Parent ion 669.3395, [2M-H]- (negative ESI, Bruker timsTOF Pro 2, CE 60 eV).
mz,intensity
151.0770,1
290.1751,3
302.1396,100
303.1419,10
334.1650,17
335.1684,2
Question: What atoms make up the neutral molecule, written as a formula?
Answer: C18H25NO5
Question: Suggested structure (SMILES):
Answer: COc1cc(C(=O)N2CCCC(CCC(=O)O)C2)cc(OC)c1C
Question: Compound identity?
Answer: 3-[1-(3,5-dimethoxy-4-methylbenzoyl)piperidin-3-yl]propanoic acid
